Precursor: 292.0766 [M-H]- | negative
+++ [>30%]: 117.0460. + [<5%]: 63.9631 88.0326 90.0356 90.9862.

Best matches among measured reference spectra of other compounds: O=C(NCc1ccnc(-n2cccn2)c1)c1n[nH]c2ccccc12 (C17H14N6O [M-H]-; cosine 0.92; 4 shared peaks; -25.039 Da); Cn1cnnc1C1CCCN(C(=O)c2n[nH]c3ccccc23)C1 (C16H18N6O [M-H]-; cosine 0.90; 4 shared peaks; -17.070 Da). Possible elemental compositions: C13H15N3O3S (+1.6 ppm), C11H17FNO5P (+3.5 ppm), C12H18Cl2FN3 (-7.9 ppm); 44 CHNOPSFCl formulas within 10 ppm. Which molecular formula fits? C13H15N3O3S. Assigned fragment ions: 117.0460 C7H5N2-; 63.9631 O2S-. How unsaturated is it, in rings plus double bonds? 8. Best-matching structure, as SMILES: CC1CN(C(=O)c2n[nH]c3ccccc23)CCS1(=O)=O. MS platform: Bruker timsTOF Pro 2. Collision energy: 60 eV. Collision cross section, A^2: 164.5.
